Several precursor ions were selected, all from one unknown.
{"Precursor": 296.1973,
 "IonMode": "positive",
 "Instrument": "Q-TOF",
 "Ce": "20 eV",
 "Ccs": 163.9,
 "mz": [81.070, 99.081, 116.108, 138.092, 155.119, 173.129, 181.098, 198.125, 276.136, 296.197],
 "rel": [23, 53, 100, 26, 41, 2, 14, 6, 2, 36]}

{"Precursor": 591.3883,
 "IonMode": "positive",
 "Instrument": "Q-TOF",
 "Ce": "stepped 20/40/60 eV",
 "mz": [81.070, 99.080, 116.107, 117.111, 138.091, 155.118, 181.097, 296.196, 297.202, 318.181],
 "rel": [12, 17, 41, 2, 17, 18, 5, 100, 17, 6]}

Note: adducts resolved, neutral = 295.1900 from 296.1973 as [M+H]+; 295.1905 from 591.3883 as [2M+H]+.
{"formula": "C15H25N3O3", "fragments": "from the [2M+H]+ precursor, 296.196 C15H26N3O3+; 155.118 C8H15N2O+; 138.091 C8H12NO+; 116.107 C6H14NO+; 99.080 C6H11O+", "smiles": "Cc1onc(C)c1C(C)CNC(=O)NC1CCCOCC1"}
